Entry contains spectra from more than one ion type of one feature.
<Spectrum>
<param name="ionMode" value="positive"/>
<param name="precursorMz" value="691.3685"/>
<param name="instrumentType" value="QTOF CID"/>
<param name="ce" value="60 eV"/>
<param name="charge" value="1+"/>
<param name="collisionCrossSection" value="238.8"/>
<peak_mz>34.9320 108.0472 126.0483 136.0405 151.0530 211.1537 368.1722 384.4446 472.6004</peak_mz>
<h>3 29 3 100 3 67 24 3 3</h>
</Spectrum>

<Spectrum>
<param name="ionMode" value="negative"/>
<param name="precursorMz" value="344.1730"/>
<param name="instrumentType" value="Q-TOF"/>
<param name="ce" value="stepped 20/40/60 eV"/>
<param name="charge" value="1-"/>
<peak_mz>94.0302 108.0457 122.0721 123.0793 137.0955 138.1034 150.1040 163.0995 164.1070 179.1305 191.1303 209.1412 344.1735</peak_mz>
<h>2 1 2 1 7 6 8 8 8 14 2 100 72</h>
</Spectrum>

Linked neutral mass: 345.1806 from 691.3685 as [2M+H]+, 345.1803 from 344.1730 as [M-H]-
Q: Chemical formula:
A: C17H23N5O3
Q: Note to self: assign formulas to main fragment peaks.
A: from the [M-H]- precursor, 209.1412 C10H17N4O-, 179.1305 C9H15N4-, 163.0995 C8H11N4-, 150.1040 C8H12N3-, 138.1034 C7H12N3-
Q: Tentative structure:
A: N1(C(=O)Cn2ccccc2=O)CCOC(c2nc(C(C)(C)C)n[nH]2)C1
